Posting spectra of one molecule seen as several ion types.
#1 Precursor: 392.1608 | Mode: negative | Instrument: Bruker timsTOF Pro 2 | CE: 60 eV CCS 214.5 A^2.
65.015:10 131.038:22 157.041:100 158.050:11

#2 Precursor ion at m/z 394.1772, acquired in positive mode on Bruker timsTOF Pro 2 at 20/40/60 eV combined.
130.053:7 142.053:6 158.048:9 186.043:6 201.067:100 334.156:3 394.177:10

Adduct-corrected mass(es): 393.1681 from 392.1608 as [M-H]-, 393.1699 from 394.1772 as [M+H]+.
Question: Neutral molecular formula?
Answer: C22H23N3O4
Question: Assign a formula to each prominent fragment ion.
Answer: from the [M+H]+ precursor, 201.067 C11H9N2O2+; 186.043 C10H6N2O2+; 158.048 C9H6N2O+; 142.053 C9H6N2+; 130.053 C8H6N2+
Question: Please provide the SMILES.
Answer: COC(=O)C(C)(C)c1ccc(NC(=O)c2ccn(-c3cccc(OC)c3)n2)cc1
Question: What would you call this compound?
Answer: methyl 2-{4-[1-(3-methoxyphenyl)-1H-pyrazole-3-amido]phenyl}-2-methylpropanoate
